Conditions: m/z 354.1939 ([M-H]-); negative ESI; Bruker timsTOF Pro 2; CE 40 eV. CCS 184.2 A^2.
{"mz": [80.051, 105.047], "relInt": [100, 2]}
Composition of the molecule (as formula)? C19H25N5O2
Report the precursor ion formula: C19H24N5O2-
Assign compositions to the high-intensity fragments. 80.051 C5H6N-
Top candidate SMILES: Cc1[nH]ccc1C(=O)NCC1CCC(=O)N(C2CC2)C1c1nccn1C
